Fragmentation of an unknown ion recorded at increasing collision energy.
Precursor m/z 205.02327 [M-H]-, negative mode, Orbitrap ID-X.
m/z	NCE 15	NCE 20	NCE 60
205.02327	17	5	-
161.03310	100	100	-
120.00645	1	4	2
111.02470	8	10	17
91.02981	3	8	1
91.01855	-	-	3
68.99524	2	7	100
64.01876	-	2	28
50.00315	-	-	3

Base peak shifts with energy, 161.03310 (C6H4F3N2-) first, then 68.99524 (CF3-) at the top of the ramp.
For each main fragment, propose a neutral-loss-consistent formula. 161.03310 C6H4F3N2-; 68.99524 CF3-. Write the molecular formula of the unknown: C7H5F3N2O2. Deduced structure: Cc1cc(C(=O)O)nc(C(F)(F)F)n1.
